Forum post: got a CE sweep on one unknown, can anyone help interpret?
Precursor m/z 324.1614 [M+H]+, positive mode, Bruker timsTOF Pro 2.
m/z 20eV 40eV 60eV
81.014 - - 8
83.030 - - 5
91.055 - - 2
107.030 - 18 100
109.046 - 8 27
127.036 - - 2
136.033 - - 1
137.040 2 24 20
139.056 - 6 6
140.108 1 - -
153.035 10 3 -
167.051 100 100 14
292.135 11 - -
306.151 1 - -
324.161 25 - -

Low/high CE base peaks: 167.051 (C9H8FO2+) / 107.030 (C7H4F+).
FORMULA: C17H22FNO4
SMILES: COCc1cc(C(=O)N2CCCC(CCC(=O)O)C2)ccc1F
